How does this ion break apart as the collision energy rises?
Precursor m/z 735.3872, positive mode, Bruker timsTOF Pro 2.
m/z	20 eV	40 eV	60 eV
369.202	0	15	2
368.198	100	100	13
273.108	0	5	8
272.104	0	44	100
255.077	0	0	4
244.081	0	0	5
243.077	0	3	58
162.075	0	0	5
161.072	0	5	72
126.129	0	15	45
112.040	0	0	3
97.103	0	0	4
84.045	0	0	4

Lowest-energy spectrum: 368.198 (C21H26N3O3+) on top. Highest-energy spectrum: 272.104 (C14H14N3O3+) on top.
{"adduct": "[2M+H]+", "formula": "C21H25N3O3", "smiles": "CC1CCC(N2CC(C(=O)Nc3ccc(-c4cnco4)cc3)CC2=O)CC1"}
